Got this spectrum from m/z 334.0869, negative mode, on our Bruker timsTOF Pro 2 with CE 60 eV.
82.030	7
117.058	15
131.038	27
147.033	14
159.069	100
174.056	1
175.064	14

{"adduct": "[M-H]-", "formula": "C15H17N3O4S", "precursor_ion": "C15H16N3O4S-", "fragments": "159.069 C10H9NO-; 131.038 C8H5NO-; 117.058 C8H7N-; 82.030 C4H4NO-", "smiles": "Cc1cnc(CNS(=O)(=O)c2ccc3c(c2)CCCC(=O)N3)o1"}
